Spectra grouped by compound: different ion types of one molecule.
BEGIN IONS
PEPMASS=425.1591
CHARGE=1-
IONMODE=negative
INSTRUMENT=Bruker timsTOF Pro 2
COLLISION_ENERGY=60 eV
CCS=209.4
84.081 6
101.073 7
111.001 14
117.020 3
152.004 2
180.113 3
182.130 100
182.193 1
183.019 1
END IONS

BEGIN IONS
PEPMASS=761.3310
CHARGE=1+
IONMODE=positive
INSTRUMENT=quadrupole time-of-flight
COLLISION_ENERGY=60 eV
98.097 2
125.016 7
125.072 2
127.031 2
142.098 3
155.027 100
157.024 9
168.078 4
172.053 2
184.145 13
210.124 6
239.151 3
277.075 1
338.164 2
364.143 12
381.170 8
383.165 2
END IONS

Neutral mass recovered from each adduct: 380.1609 from 425.1591 as [M+HCOO]-; 380.1619 from 761.3310 as [2M+H]+.
{"formula": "C18H25ClN4O3", "fragments": "from the [2M+H]+ precursor, 364.143 C18H23ClN3O3+, 210.124 C10H16N3O2+, 184.145 C9H18N3O+, 155.027 C8H8ClO+, 125.016 C7H6Cl+", "smiles": "COc1ccc(Cl)cc1CNC(=O)N1CCC2C(C1)NC(=O)N2C(C)C"}
